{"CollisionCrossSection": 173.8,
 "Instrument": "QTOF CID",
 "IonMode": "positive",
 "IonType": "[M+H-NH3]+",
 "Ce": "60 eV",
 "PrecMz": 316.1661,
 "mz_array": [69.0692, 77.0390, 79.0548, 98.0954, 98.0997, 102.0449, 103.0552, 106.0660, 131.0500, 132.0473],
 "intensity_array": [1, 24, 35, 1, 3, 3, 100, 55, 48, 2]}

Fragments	131.0500 C9H7O+; 106.0660 C7H8N+; 103.0552 C8H7+; 79.0548 C6H7+; 77.0390 C6H5+
Formula	C17H24N4O3
Rdbe	8
Groups	amide, urea, benzene ring
Smiles	NC(=O)CN(C(=O)CC(NC(N)=O)c1ccccc1)C1CCCC1
